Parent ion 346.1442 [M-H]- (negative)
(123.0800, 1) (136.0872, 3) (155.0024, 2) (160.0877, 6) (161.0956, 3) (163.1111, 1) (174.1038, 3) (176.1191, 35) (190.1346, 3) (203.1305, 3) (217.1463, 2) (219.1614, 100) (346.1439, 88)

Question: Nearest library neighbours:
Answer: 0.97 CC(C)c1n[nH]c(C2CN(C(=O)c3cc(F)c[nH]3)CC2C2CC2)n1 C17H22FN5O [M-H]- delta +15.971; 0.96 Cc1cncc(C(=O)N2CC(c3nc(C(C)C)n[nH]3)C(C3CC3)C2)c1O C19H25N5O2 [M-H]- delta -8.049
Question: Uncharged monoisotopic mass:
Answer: 347.1513
Question: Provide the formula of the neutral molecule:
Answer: C17H22ClN5O
Question: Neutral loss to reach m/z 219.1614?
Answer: C5H2ClNO
Question: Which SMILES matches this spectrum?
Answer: CC(C)c1n[nH]c(C2CN(C(=O)c3cc(Cl)c[nH]3)CC2C2CC2)n1
Question: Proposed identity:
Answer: 5-[(3R,4R)-1-(4-chloro-1H-pyrrole-2-carbonyl)-4-cyclopropylpyrrolidin-3-yl]-3-(propan-2-yl)-1H-1,2,4-triazole
Question: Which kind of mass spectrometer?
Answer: Bruker timsTOF Pro 2
Question: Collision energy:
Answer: stepped 20/40/60 eV
Question: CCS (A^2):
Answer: 195.9
